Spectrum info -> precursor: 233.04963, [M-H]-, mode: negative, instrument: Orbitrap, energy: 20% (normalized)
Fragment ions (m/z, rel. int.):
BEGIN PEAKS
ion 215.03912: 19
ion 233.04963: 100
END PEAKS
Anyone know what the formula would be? C10H10N4OS. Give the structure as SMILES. CSc1nc(=O)c(-c2ccccc2N)n[nH]1.
